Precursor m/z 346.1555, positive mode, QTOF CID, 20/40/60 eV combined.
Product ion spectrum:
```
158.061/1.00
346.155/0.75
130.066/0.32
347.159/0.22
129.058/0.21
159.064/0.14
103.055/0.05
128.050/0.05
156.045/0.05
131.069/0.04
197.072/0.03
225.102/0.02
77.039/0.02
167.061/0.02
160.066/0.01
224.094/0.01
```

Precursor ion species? [M+H]+. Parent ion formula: C21H20N3O2+. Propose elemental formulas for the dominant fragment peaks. 197.072 C12H9N2O+, 158.061 C10H8NO+, 156.045 C10H6NO+, 130.066 C9H8N+, 129.058 C9H7N+, 128.050 C9H6N+. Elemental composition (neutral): C21H19N3O2. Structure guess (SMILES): O=C(Nc1ccccc1)C1CCCN1C(=O)c1cccc2ncccc12. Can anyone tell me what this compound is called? N-phenyl-1-(quinoline-5-carbonyl)pyrrolidine-2-carboxamide.
